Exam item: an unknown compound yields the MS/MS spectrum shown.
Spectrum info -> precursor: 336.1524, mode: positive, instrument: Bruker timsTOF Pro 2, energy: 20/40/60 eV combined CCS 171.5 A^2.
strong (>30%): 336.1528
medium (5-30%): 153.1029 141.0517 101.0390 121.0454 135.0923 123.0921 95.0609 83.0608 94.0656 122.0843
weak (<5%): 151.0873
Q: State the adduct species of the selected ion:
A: [M+H]+
Q: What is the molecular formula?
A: C17H19F2N3O2
Q: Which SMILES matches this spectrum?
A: Cn1nccc1C1OCCC1C(=O)NCCc1cc(F)cc(F)c1
